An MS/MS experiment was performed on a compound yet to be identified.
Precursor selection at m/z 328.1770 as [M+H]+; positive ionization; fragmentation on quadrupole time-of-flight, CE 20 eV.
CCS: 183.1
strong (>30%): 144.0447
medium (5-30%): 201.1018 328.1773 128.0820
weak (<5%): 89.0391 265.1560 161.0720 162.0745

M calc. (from [M+H]+): 328.1770 - 1.0073 = 327.1697 Da
Considering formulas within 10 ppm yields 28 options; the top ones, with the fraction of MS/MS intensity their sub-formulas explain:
C9H23ClFN9O -0.3 ppm, 97%
C17H21N5O2 +0.6 ppm, 99%
C14H25ClF3N3 +2.5 ppm, 92%
C9H26ClN9S -7.1 ppm, 96%
C15H20F3N5 +8.1 ppm, 91%
Equal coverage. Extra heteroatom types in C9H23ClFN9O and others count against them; C17H21N5O2 stands (+0.6 ppm, RDBE 10).
Product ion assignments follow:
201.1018 C12H13N2O+, loss of C5H9N3O
144.0447 C9H6NO+, loss of C8H16N4O
128.0820 C5H10N3O+, loss of C12H12N2O
Putative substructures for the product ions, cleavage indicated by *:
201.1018 *C(C)(C)NC(=O)c1cc2ccccc2[nH]1
144.0447 *C(=O)c1cc2ccccc2[nH]1
128.0820 *c1noc(CN(C)C)n1
Identity: N-(2-{5-[(dimethylamino)methyl]-1,2,4-oxadiazol-3-yl}propan-2-yl)-1H-indole-2-carboxamide, C17H21N5O2, structure CN(C)Cc1nc(C(C)(C)NC(=O)c2cc3ccccc3[nH]2)no1.
